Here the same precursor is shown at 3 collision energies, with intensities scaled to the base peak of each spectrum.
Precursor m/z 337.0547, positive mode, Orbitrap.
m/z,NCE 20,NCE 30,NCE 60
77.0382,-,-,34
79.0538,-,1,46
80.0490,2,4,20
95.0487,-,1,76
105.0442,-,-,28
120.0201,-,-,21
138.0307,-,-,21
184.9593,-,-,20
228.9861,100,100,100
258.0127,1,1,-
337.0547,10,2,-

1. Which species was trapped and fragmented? [M+H]+
2. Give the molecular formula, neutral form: C15H17BrN2O2
3. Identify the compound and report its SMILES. COc1cc(CNCc2ccncc2)cc(Br)c1OC
